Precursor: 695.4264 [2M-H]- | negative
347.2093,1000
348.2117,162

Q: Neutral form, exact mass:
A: 348.2161
Q: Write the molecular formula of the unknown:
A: C18H28N4O3
Q: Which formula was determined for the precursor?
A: C36H55N8O6-
Q: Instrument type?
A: Bruker timsTOF Pro 2
Q: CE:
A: 20 eV
Q: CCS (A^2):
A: 260.5
